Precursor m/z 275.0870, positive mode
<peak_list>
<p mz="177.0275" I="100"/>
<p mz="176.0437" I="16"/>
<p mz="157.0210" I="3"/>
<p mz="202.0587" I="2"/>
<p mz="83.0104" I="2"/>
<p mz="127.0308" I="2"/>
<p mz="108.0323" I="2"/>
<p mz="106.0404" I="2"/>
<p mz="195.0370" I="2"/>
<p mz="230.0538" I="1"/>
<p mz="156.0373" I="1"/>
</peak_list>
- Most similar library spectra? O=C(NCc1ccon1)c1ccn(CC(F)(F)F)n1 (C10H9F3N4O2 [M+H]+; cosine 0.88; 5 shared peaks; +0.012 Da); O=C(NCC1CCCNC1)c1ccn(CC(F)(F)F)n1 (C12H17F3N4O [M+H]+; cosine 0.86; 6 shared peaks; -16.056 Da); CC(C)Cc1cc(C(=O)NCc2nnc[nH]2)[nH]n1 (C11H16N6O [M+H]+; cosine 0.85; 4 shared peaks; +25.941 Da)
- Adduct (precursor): [M+H]+
- Molecular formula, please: C9H9F3N6O
- Which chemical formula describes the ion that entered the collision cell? C9H10F3N6O+
- What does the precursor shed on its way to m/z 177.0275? C3H6N4
- Identified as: N-[(1H-1,2,3-triazol-4-yl)methyl]-1-(2,2,2-trifluoroethyl)-1H-pyrazole-3-carboxamide
- Output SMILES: n1(CC(F)(F)F)ccc(C(=O)NCc2c[nH]nn2)n1
- Instrument: Bruker timsTOF Pro 2
- Which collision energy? 40 eV
- CCS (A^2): 160.5
